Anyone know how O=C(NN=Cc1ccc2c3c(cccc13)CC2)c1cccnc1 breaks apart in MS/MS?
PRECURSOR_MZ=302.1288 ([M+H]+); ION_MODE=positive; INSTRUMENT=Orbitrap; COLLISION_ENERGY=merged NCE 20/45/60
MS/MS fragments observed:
302.1290 (100, C19H16N3O+), 80.0491 (41, C5H6N+), 123.0550 (34, C6H7N2O+), 180.0807 (24, C13H10N+), 79.0413 (15, C5H5N+), 121.0393 (12, C6H5N2O+), 105.0443 (12, C6H5N2+), 148.0503 (11, C7H6N3O+), 153.0697 (9, C12H9+), 106.0284 (8, C6H4NO+), 96.0440 (6), 78.0335 (5, C5H4N+), 181.0759 (4, C12H9N2+)
